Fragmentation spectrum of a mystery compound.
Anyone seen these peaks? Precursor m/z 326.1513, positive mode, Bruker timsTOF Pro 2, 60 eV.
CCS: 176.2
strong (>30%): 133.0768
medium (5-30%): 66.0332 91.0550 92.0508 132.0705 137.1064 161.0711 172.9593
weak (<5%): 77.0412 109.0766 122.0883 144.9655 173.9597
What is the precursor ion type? [M+H]+. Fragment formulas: 161.0711 C9H9N2O+, 133.0768 C8H9N2+, 132.0705 C8H8N2+, 92.0508 C6H6N+, 91.0550 C7H7+. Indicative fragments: 91.0550 = benzyl/tropylium. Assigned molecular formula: C18H19N3O3. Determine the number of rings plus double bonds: 11. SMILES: Cn1c(=O)n(CC(=O)Nc2ccc(CCO)cc2)c2ccccc21. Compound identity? N-[4-(2-hydroxyethyl)phenyl]-2-(3-methyl-2-oxo-2,3-dihydro-1H-1,3-benzodiazol-1-yl)acetamide.
